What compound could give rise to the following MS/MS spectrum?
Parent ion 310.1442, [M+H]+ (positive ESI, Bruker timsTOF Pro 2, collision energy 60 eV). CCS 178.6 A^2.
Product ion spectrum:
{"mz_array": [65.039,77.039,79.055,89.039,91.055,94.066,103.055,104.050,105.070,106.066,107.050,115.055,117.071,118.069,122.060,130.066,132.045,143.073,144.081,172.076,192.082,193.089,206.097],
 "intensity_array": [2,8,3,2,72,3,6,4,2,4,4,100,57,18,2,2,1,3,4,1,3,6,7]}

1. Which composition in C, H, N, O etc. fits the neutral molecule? C19H19NO3
2. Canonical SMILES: O=C(O)CCc1ccc(NC(=O)C2(c3ccccc3)CC2)cc1
